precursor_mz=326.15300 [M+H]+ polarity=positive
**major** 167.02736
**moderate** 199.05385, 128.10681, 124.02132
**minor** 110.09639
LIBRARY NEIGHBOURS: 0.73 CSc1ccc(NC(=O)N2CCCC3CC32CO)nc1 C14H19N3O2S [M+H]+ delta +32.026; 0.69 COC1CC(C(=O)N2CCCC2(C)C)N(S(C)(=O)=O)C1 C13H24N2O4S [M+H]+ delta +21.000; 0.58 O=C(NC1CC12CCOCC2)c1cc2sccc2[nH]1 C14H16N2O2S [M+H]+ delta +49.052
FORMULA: C15H23N3O3S
FRAGMENTS: 199.05385 C8H11N2O2S+, 167.02736 C7H7N2OS+, 128.10681 C7H14NO+, 124.02132 C6H6NS+, 110.09639 C7H12N+
GROUPS: methoxy, urea, piperidine, thiazole
SMILES: COC(C)c1nc(CNC(=O)N2CCC3(CCO3)CC2)cs1
INSTRUMENT: Orbitrap ID-X
COLLISION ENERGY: 30% (normalized)
